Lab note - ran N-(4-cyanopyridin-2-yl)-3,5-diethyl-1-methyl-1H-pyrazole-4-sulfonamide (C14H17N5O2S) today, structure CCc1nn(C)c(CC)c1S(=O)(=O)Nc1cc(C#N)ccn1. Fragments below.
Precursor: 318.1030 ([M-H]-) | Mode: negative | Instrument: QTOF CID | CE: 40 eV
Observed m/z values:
strong (>30%): 116.0252 118.0410
medium (5-30%): 91.0306 135.0929 318.1040
weak (<5%): 117.0447 144.0565 163.0327 165.0489
Ion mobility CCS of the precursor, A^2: 172.1
